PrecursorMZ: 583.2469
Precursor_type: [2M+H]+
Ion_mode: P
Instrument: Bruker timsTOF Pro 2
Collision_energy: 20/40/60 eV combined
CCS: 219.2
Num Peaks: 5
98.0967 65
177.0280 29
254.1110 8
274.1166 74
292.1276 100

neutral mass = 291.1195
formula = C12H16F3N3O2
fragments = 274.1166 C12H15F3N3O+; 98.0967 C6H12N+
smiles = Cc1[nH]nc(C(F)(F)F)c1C(=O)N1CCCC(C)(O)C1
